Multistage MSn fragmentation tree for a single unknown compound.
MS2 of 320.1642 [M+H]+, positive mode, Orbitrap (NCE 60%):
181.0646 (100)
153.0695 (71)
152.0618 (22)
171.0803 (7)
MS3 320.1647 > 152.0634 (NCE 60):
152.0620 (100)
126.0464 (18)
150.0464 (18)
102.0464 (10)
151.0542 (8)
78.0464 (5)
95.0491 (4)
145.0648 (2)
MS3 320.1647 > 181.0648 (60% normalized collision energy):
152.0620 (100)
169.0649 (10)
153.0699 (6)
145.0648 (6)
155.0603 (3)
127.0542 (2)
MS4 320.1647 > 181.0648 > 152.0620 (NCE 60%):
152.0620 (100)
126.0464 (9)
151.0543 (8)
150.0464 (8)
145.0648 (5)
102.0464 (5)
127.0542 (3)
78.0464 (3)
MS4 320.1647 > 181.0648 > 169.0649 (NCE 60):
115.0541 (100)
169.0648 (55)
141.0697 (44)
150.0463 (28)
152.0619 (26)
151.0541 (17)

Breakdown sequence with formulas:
C21H22NO2+ -(C8H13NO)-> C13H9O+ -(CHO)-> C12H8+
C21H22NO2+ -(C8H13NO)-> C13H9O+ -(C)-> C12H9O+
FORMULA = C21H21NO2
SMILES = C12CC3CC1C(C3O)N(C(=O)c1ccc(-c3ccccc3)cc1)C2
